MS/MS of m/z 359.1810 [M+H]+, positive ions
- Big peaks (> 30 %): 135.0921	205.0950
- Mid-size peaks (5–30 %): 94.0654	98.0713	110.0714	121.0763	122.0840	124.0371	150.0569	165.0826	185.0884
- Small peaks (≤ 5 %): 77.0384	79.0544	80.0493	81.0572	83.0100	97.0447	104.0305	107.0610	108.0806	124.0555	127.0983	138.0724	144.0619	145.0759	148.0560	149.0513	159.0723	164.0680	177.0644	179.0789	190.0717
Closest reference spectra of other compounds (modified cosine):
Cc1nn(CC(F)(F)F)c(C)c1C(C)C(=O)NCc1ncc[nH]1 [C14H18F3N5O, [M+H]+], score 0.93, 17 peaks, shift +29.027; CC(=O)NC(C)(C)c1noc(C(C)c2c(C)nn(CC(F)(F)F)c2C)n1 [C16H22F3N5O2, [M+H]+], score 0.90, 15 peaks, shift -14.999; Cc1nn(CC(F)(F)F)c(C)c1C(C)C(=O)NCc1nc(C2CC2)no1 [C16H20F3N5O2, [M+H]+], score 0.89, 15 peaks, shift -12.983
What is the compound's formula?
C15H21F3N6O
Composition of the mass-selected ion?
C15H22F3N6O+
Any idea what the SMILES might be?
Cc1nc(CCNC(=O)C(C)c2c(C)nn(CC(F)(F)F)c2C)n[nH]1
Which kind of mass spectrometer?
Bruker timsTOF Pro 2
Collision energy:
60 eV
CCS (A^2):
181.3
